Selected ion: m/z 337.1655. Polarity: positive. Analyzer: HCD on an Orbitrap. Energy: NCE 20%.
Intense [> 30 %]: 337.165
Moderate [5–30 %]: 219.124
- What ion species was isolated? [M+H]+
- Which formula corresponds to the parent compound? C19H20N4O2
- Peak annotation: 219.124 C11H15N4O+
- Which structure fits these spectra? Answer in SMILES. Cc1ccc2oc(N3CCN(C(=O)Cc4ccccc4)CC3)nc2n1
